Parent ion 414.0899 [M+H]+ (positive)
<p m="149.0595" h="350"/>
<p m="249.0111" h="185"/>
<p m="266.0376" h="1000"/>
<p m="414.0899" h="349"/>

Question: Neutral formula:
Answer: C22H17ClFNO4
Question: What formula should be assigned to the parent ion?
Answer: C22H18ClFNO4+
Question: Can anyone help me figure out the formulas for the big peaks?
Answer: 266.0376 C13H10ClFNO2+; 249.0111 C13H7ClFO2+; 149.0595 C9H9O2+
Question: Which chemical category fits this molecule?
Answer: Benzenoids > Benzene and substituted derivatives > Benzoic acids and derivatives
Question: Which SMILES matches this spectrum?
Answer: CC(NC(=O)c1cc(Cl)ccc1Oc1ccc(F)cc1)c1ccc(C(=O)O)cc1
Question: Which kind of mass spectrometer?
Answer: Orbitrap ID-X
Question: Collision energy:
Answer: NCE 15%
